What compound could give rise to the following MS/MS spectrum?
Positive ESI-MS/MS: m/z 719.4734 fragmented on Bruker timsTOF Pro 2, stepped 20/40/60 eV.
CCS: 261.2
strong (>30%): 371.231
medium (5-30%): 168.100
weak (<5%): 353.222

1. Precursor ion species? [2M+Na]+
2. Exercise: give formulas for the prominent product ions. 371.231 C20H32N2NaO3+, 168.100 C7H15NNaO2+
3. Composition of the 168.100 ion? C7H15NNaO2+
4. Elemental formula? C20H32N2O3
5. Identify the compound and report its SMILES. CC(Cc1ccc(C(C)C)cc1)NC(=O)N(C)CC1(O)CCOCC1
